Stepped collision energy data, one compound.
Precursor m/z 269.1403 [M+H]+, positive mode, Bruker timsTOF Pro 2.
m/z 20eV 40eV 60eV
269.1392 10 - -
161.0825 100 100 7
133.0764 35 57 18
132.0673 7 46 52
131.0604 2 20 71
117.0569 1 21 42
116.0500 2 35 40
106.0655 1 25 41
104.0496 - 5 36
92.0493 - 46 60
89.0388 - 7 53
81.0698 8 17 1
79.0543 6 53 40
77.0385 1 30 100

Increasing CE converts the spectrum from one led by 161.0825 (C8H9N4+) to one led by 77.0385 (C6H5+).
{"fragments": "161.0825 C8H9N4+, 117.0569 C8H7N+, 116.0500 C8H6N+, 106.0655 C7H8N+, 104.0496 C7H6N+, 92.0493 C6H6N+, 89.0388 C7H5+, 81.0698 C6H9+", "formula": "C15H16N4O", "smiles": "C#CCCCCC(=O)Nc1ccccc1-n1ccnn1"}
